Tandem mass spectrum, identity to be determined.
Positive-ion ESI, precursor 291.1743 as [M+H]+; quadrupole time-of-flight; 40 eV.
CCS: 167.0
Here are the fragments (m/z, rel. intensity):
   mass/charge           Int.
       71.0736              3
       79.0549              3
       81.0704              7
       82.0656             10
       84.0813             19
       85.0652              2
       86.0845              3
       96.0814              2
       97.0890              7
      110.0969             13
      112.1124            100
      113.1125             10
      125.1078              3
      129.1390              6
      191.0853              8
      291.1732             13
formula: C13H26N2O3S
smiles: CCN1CC(C)C(NS(=O)(=O)CC2CCCCO2)C1
